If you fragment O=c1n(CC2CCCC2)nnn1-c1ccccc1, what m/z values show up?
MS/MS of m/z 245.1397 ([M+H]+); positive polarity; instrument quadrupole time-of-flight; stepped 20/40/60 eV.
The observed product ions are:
tall at m/z 163.062 [C7H7N4O+].
medium at m/z 77.040 [C6H5+]; 92.050; 107.061; 120.045; 135.056; 245.140 [C13H17N4O+].
short at m/z 80.050; 83.086 [C6H11+].
Ion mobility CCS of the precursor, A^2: 156.9
